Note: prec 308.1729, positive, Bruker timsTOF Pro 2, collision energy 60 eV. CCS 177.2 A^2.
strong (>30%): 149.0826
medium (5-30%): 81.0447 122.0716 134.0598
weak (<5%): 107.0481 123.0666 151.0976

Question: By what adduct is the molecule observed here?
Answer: [M+H]+
Question: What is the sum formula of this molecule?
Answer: C14H21N5O3
Question: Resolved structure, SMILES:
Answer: CCc1nn(C)c2[nH]nc(NC(=O)C(C(=O)O)C(C)(C)C)c12
